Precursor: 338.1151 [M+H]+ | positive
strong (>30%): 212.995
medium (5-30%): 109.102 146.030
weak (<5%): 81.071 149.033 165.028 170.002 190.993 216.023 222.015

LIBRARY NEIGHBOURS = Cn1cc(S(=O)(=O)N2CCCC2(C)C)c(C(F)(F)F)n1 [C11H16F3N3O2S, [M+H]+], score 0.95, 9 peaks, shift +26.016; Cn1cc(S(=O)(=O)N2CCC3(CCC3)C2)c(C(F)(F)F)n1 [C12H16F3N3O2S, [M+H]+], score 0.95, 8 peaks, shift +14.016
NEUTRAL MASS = 337.1072
FORMULA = C13H18F3N3O2S
GROUPS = sulfonamide, pyrazole, trifluoromethyl
SMILES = Cn1cc(S(=O)(=O)N2CC(C)(C)C2C2CC2)c(C(F)(F)F)n1
INSTRUMENT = Bruker timsTOF Pro 2
COLLISION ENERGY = 40 eV
CCS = 164.9
